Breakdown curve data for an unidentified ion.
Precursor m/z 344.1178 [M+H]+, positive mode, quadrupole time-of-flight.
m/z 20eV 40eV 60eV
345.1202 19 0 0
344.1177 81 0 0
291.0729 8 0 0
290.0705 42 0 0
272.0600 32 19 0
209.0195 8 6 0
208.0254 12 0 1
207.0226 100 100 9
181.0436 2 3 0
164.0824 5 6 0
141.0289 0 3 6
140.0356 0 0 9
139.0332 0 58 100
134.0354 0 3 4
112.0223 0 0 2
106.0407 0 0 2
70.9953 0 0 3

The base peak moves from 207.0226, C9H7N2O2S+, at the lowest energy to 139.0332, C6H7N2S+, at the highest.
1. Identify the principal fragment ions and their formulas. 290.0705 C12H12N5O2S+, 272.0600 C12H10N5OS+, 207.0226 C9H7N2O2S+, 139.0332 C6H7N2S+
2. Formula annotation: C16H17N5O2S
3. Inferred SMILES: Cc1sc2ncc(C(=O)Nc3ccnn3CC3CC3)c(=O)n2c1C
